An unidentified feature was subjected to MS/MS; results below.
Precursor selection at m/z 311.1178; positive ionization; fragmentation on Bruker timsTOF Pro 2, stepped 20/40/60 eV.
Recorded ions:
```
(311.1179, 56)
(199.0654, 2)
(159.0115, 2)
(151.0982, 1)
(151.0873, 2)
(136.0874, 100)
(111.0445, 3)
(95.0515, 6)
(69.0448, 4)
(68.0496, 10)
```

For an [M+H]+ ion, the uncharged species has mass 311.1178 - 1.0073 = 310.1105 Da.
Mass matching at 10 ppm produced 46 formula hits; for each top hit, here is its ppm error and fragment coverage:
C13H18N4O3S +1.8 ppm, 100%
C10H19FN4O4S -1.9 ppm, 100%
C8H13F3N8O2 -2.7 ppm, 100%
C11H23N2O4PS -3.5 ppm, 100%
C18H15FN2O2 -4.0 ppm, 100%
In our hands C13H18N4O3S and C8H13F3N8O2 covered the product ions equally; we went with C13H18N4O3S (+1.8 ppm, RDBE 7).
Going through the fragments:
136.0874 C7H10N3+, loss of C6H9NO3S
68.0496 C4H6N+, loss of C9H13N3O3S
Fragment-to-structure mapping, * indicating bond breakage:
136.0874 *C1CCCn2nc(C)nc21
Correct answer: Cc1nc2n(n1)CCCC2NS(=O)(=O)c1cc(C)oc1C with formula C13H18N4O3S
